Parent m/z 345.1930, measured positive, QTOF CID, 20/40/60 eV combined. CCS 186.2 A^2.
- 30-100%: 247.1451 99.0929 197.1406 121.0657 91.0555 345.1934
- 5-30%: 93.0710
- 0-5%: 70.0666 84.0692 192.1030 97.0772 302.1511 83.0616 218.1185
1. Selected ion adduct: [M+H]+
2. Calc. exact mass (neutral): 344.1848
3. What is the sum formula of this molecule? C18H24N4O3
4. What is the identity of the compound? 1-{4-[(5-ethyl-1,2,4-oxadiazol-3-yl)methyl]piperazin-1-yl}-2-(2-methoxyphenyl)ethan-1-one
5. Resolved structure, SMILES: n1c(CN2CCN(C(=O)Cc3ccccc3OC)CC2)noc1CC
